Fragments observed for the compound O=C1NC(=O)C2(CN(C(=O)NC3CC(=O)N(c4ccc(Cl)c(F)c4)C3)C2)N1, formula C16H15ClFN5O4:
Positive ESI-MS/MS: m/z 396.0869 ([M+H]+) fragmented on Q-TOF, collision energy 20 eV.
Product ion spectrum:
(142.062 23%);
(168.041 12%);
(185.068 43%);
(212.028 100%);
(251.078 2%);
(396.087 37%)
